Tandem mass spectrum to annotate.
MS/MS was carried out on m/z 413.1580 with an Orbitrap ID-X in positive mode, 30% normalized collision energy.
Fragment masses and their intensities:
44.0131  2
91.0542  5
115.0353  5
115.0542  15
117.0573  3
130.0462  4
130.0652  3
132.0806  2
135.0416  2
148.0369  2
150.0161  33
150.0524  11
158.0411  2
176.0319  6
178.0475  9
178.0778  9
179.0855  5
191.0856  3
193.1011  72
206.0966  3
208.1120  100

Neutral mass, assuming [M+H]+: 413.1580 - 1.0073 = 412.1507 Da.
Taking C22H19F3N4O from the 80 candidates at 5 ppm (-0.9 ppm error, RDBE 14).
MS2 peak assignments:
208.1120 C15H14N+, loss of C7H6F3N3O
206.0966 C15H12N+, loss of C7H8F3N3O
193.1011 C15H13+, loss of C7H7F3N4O
191.0856 C15H11+, loss of C7H9F3N4O
179.0855 C14H11+, loss of C8H9F3N4O
130.0652 C9H8N+, loss of C13H12F3N3O
115.0542 C9H7+, loss of C13H13F3N4O
91.0542 C7H7+, loss of C15H13F3N4O; benzyl/tropylium
Cleaved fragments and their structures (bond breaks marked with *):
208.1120 *N1Cc2ccccc2C(c2ccccc2)C1
206.0966 *N1Cc2ccccc2C(c2ccccc2)C1
193.1011 *Cc1ccccc1C(C*)c1ccccc1
191.0856 *Cc1ccccc1C(C*)c1ccccc1
So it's O=C(c1nnn(C2CC2)c1C(F)(F)F)N1Cc2ccccc2C(c2ccccc2)C1, which fits C22H19F3N4O.
